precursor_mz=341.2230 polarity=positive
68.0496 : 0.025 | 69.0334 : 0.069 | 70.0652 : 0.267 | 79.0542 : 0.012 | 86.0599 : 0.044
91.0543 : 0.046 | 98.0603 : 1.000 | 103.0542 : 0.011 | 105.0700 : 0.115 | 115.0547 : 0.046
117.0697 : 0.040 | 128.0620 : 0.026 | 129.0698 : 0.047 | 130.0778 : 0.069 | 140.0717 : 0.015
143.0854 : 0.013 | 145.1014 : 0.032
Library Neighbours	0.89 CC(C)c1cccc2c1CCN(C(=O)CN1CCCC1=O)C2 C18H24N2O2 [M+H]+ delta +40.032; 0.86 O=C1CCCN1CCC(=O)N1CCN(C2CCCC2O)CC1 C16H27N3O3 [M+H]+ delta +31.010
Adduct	[M+H]+
Formula	C21H28N2O2
Precursor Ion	C21H29N2O2+
Fragments	105.0700 C8H9+; 98.0603 C5H8NO+; 70.0652 C4H8N+
Diagnostic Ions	91.0543 = benzyl/tropylium, 70.0652 = pyrrolinium (proline/pyrrolidine immonium)
Rdbe	9
Groups	amide, lactam, benzene ring
Smiles	Cc1ccccc1C1CC(N(C(=O)CCN2CCCC2=O)C2CC2)C1
Instrument	Bruker timsTOF Pro 2
Collision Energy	60 eV
Ccs	191.8
